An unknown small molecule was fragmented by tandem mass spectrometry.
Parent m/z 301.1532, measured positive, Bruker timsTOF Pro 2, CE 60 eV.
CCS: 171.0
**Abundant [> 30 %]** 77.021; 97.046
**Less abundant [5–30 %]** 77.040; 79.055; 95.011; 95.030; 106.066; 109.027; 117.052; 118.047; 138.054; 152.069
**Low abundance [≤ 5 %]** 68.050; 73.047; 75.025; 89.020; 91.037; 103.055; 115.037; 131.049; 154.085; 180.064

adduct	[M+H]+
formula	C15H19F3N2O
smiles	NC(CC(=O)N1CCC(C(F)(F)F)CC1)c1ccccc1
